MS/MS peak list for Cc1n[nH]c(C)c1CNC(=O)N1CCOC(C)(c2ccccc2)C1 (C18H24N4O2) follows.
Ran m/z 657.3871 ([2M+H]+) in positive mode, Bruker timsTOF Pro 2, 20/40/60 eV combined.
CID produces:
+++ (> 30 %) at m/z 97.0761 [C5H9N2+]; 329.1974 [C18H25N4O2+].
++ (5–30 %) at m/z 109.0762 [C6H9N2+]; 152.0811 [C7H10N3O+].
+ (≤ 5 %) at m/z 178.1226 [C11H16NO+].
CCS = 250.0
